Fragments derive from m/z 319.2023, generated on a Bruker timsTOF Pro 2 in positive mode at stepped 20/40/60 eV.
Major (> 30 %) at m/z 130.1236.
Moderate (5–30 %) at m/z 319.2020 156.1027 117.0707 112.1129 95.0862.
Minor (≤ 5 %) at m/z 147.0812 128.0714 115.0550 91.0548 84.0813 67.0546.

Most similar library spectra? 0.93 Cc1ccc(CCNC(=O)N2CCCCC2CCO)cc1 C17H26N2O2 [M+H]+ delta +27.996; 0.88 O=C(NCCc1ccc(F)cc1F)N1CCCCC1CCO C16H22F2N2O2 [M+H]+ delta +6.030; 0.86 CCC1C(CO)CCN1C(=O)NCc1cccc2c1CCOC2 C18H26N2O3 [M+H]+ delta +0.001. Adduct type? [M+H]+. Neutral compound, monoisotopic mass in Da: 318.1943. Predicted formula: C18H26N2O3. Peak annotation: 156.1027 C8H14NO2+; 130.1236 C7H16NO+; 117.0707 C9H9+; 112.1129 C7H14N+; 95.0862 C7H11+. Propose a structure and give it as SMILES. O=C(NCc1cccc2c1CCOC2)N1CCCCC1CCO.
